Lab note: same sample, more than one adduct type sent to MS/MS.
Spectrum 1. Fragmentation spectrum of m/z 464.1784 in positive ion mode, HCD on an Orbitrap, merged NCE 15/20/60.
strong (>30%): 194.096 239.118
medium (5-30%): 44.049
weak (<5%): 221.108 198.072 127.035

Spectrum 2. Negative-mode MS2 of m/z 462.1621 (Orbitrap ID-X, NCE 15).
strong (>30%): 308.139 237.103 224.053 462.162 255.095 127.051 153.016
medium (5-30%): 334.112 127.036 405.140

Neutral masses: 463.1711 from 464.1784 as [M+H]+; 463.1694 from 462.1621 as [M-H]-.
FORMULA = C26H23F2N3O3
FRAGMENTS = from the [M-H]- precursor, 308.139 C18H18N3O2-, 255.095 C12H13F2N2O2-, 237.103 C15H13N2O-, 224.053 C11H8F2NO2-, 127.051 C5H7N2O2-
SMILES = CC(NC(=O)Cc1cc(F)cc(F)c1)C(=O)NC1C(=O)N(C)c2ccccc2-c2ccccc21
